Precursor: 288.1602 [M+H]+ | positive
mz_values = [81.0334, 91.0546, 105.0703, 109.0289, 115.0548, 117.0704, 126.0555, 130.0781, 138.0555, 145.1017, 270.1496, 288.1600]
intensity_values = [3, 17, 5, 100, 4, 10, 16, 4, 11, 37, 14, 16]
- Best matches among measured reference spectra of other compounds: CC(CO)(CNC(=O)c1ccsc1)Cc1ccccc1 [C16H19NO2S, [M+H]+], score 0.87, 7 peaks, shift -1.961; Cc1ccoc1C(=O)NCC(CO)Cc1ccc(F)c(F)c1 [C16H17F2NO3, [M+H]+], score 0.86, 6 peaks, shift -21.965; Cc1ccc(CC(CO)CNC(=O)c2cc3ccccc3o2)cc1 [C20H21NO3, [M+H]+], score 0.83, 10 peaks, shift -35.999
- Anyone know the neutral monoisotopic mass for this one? 287.1521
- So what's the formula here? C17H21NO3
- Looking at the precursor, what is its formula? C17H22NO3+
- Any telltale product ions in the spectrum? 91.0546 = benzyl/tropylium
- Candidate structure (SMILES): C(NC(=O)c1occc1C)C(C)(CO)Cc1ccccc1
- Name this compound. N-(2-benzyl-3-hydroxy-2-methylpropyl)-3-methylfuran-2-carboxamide
- Which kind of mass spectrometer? Bruker timsTOF Pro 2
- CE: stepped 20/40/60 eV
- CCS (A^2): 164.4
